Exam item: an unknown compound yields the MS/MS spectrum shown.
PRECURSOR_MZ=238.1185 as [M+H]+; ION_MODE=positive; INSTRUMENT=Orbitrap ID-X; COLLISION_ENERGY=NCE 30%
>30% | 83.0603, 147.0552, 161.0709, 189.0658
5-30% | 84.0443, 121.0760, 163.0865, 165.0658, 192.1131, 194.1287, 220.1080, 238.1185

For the [M+H]+ case the neutral comes to 238.1185 - 1.0073 = 237.1112 Da.
A 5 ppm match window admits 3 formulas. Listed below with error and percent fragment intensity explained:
C9H17F2N3S +0.4 ppm, 13%
C11H15N3O3 -0.5 ppm, 73%
C6H16ClN7O +3.1 ppm, 16%
No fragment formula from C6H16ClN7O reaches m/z 121.0760, yet C11H15N3O3 explains it as C7H9N2+.
In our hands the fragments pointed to C11H15N3O3: -0.5 ppm, RDBE 6.
Assign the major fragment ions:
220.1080 C11H14N3O2+, loss of water (H2O)
194.1287 C10H16N3O+, loss of carbon dioxide (CO2)
189.0658 C10H9N2O2+, loss of CH7NO
163.0865 C9H11N2O+, loss of C2H5NO2
161.0709 C9H9N2O+, loss of C2H7NO2
147.0552 C8H7N2O+, loss of C3H9NO2
121.0760 C7H9N2+, loss of C4H7NO3
84.0443 C4H6NO+, loss of C7H10N2O2
83.0603 C4H7N2+, loss of C7H9NO3
Substructure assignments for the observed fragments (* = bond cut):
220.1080 *C(=O)C1CCC(=O)N(C)C1c1ccnn1C
194.1287 *C1CCC(=O)N(C)C1c1ccnn1C
84.0443 *CCC(=O)N(*)C
83.0603 *c1ccnn1C
Annotation: CN1C(=O)CCC(C(=O)O)C1c1ccnn1C, C11H15N3O3
WARNING: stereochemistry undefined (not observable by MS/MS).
